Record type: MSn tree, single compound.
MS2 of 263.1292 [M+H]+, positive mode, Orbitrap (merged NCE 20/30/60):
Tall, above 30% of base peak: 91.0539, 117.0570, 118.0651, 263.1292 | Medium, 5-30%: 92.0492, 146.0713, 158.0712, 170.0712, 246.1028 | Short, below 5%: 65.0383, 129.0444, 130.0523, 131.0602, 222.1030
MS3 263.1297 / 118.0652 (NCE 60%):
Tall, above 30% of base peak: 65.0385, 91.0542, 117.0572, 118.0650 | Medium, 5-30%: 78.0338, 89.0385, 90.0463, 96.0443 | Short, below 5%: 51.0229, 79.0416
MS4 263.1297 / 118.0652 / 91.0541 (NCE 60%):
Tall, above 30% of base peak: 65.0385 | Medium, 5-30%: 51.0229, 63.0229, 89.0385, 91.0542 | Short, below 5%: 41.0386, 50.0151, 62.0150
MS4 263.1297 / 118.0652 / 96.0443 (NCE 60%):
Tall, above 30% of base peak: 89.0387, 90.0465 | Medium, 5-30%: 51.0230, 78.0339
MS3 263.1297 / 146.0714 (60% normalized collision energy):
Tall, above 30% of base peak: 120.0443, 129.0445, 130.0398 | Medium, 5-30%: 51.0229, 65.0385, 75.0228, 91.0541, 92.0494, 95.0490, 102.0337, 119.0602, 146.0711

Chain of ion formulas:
C16H15N4+, minus C8H7N3 gives C8H8N+, minus CHN gives C7H7+
C16H15N4+, minus C8H7N gives C8H8N3+
{"formula": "C16H14N4", "smiles": "c1cncc(C2CC2Nc2ncnc3ccccc23)c1"}
